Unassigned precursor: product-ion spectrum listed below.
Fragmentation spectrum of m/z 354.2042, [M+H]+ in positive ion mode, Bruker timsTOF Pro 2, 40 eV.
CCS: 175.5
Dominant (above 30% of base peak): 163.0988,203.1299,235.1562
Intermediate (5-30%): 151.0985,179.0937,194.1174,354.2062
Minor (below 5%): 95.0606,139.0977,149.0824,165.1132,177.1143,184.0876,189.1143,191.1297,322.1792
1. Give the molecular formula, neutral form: C18H23N7O
2. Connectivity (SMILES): COC1CC(CNc2ccc(C#N)nc2)N(c2cc(N(C)C)ncn2)C1
